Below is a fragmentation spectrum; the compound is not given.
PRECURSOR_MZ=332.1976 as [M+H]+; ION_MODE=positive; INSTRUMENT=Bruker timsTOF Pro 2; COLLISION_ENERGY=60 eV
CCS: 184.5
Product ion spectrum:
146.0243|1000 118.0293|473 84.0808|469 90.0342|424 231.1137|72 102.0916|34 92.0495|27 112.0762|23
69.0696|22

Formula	C18H25N3O3
Groups	amide; alcohol; urea; benzene ring; piperidine
Name	3-hydroxy-N-[3-(piperidine-1-carbonyl)phenyl]piperidine-1-carboxamide
Smiles	O=C(Nc1cccc(C(=O)N2CCCCC2)c1)N1CCCC(O)C1
